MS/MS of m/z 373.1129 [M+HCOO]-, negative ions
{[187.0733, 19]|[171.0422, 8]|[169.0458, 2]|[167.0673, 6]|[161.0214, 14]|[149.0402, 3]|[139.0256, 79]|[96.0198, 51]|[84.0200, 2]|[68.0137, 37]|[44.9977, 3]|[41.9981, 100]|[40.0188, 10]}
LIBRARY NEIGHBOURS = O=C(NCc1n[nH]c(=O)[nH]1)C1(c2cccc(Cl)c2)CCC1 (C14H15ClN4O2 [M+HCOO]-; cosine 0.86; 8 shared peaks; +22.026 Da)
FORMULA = C14H15F3N4O2
FRAGMENTS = 187.0733 C10H10F3-; 139.0256 C4H3N4O2-; 96.0198 C3H2N3O-; 41.9981 CNO-; 40.0188 C2H2N-
DIAGNOSTIC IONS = 41.9981 = cyanate
SMILES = CC(C)(C(=O)NCc1n[nH]c(=O)[nH]1)c1cccc(C(F)(F)F)c1
INSTRUMENT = Orbitrap ID-X
COLLISION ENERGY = 60% (normalized)
